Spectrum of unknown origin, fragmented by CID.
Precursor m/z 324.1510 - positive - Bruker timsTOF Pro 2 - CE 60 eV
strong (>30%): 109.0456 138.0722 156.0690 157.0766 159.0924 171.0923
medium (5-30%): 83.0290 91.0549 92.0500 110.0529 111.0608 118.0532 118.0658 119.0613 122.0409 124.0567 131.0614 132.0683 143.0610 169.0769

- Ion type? [M+H]+
- Neutral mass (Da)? 323.1434
- How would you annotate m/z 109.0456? C7H6F+
- Which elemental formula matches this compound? C19H18FN3O
- What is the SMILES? Cc1c(F)cccc1NC(=O)Cn1c(C2CC2)nc2ccccc21
- Which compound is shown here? 2-(2-cyclopropyl-1H-1,3-benzodiazol-1-yl)-N-(3-fluoro-2-methylphenyl)acetamide
